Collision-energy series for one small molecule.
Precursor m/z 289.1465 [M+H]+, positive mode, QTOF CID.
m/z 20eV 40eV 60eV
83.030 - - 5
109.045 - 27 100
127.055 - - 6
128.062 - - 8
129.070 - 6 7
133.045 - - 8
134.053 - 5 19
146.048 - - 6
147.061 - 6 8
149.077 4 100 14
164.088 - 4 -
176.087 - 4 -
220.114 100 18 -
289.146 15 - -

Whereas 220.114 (C13H15FNO+) is the most intense fragment under gentle conditions, 109.045 (C7H6F+) prevails under harsh ones.
formula: C15H17FN4O
smiles: c12ccc(F)cc1C(C)N(C(=O)CCn1cncn1)CC2
